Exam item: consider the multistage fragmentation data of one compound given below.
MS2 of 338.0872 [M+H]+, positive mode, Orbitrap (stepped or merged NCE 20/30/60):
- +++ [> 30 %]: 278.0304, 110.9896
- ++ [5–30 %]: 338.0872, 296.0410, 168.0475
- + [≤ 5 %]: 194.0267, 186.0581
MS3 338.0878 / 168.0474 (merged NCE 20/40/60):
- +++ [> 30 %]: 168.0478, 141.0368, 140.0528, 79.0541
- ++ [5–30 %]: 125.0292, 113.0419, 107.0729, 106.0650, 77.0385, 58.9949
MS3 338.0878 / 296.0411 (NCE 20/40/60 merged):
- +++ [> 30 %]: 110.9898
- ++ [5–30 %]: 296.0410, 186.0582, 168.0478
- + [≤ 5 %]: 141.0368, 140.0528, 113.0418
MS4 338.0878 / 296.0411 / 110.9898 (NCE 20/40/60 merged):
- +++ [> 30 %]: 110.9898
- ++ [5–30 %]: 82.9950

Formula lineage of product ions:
C16H20NO3S2+, minus C8H10O2S gives C8H10NOS+
C16H20NO3S2+, minus C3H6 gives C13H14NO3S2+, minus C8H11NO2S gives C5H3OS+
Give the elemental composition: C16H19NO3S2
What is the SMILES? O=C(Nc1sc(C)c(CC)c1C(=O)OC(C)C)c1cccs1
